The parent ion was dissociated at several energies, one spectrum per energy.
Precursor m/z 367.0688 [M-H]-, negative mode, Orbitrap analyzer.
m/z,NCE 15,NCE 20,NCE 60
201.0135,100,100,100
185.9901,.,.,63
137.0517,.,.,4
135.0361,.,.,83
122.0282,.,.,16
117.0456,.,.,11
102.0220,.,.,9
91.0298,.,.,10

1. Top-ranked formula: C15H14F2N4O3S
2. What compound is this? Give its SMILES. N1(C)c2ccc(F)cc2N(CCNC(=O)c2ccncc2F)S1(=O)=O
